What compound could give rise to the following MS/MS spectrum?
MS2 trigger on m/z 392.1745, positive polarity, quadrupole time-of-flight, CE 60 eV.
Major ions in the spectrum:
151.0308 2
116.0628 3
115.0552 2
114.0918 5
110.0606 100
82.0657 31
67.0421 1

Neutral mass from [M+H]+: 392.1745 - 1.0073 = 391.1672 Da.
Taking C20H26ClN3O3 from the 100 candidates at 10 ppm (+2.4 ppm error, RDBE 9).
Reading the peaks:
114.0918 C6H12NO+, loss of C14H15ClN2O2
110.0606 C6H8NO+, loss of C14H19ClN2O2
82.0657 C5H8N+, loss of C15H19ClN2O3
Best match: O=C1CC(NC(=O)C2(c3cccc(Cl)c3)CC2)CN1CCN1CCOCC1 [C20H26ClN3O3]
